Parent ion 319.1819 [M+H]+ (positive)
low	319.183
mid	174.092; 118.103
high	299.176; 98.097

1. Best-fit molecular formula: C18H23FN2O2
2. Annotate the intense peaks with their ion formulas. 299.176 C18H23N2O2+; 174.092 C11H12NO+; 118.103 C6H13FN+; 98.097 C6H12N+
3. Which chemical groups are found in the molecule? amide; lactam; benzene ring; piperidine
4. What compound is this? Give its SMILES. CC1(F)CCCN(C(=O)Cc2cccc(N3CCCC3=O)c2)C1
5. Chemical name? 1-{3-[2-(3-fluoro-3-methylpiperidin-1-yl)-2-oxoethyl]phenyl}pyrrolidin-2-one
6. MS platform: Bruker timsTOF Pro 2
7. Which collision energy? 20 eV
8. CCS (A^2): 177.0
